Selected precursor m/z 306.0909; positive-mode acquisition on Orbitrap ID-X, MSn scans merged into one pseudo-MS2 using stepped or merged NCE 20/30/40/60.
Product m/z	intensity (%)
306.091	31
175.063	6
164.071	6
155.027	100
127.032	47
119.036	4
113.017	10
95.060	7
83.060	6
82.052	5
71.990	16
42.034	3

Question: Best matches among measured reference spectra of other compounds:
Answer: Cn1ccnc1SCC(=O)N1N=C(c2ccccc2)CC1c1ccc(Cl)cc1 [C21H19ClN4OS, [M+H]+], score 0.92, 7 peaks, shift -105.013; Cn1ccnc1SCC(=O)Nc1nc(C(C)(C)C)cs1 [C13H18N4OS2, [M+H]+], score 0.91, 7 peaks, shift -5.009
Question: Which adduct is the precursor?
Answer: [M+H]+
Question: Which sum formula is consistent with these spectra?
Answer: C14H15N3O3S
Question: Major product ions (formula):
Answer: 175.063 C10H9NO2+, 155.027 C6H7N2OS+, 127.032 C5H7N2S+, 113.017 C4H5N2S+, 71.990 C2H2NS+
Question: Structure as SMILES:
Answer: Cn1ccnc1SCC(=O)Nc1ccc2c(c1)OCCO2
Question: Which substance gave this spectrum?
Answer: N-(2,3-dihydro-1,4-benzodioxin-6-yl)-2-[(1-methyl-1H-imidazol-2-yl)sulfanyl]acetamide
